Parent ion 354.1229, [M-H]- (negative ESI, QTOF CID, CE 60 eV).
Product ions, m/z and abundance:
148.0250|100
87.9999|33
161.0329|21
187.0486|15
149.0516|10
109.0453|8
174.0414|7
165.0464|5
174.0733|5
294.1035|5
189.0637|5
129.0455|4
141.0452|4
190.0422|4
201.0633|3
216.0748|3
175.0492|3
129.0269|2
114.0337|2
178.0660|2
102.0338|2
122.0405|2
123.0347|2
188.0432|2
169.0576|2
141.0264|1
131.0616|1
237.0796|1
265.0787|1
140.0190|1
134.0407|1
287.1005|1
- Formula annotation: C17H17F4N3O
- Which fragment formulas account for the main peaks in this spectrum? 187.0486 C8H6F3N2-, 161.0329 C6H4F3N2-, 148.0250 C5H3F3N2-
- Annotated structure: Cc1cc(C(=O)N2CCCC(c3ncc(C(F)(F)F)[nH]3)C2)ccc1F
